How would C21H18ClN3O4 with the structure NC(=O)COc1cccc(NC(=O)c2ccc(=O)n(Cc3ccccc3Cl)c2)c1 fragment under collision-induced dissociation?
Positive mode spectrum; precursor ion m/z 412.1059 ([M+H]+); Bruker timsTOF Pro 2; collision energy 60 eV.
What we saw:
89.039; 17 (C7H5+) / 94.029; 7 (C5H4NO+) / 99.000; 6 / 125.016; 100 (C7H6Cl+)
